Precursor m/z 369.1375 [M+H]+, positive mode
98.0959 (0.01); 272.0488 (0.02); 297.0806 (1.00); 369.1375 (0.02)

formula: C19H20N4O2S
precursor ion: C19H21N4O2S+
smiles: CC1(C)COCCN1C(=O)c1csc(-c2cnn(-c3ccccc3)c2)n1
instrument: Orbitrap ID-X
collision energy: NCE 20
